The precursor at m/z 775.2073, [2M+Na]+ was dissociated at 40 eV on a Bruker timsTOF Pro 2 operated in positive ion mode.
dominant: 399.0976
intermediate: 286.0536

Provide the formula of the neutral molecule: C18H20N2O5S.
